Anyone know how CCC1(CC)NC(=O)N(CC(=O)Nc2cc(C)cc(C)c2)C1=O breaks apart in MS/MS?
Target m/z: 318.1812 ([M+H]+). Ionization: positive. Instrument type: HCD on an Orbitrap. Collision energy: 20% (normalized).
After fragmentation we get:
# dominant (>30%)
169.0974, 187.1080, 197.0924
# intermediate (5-30%)
122.0965, 141.1024, 300.1714, 318.1819
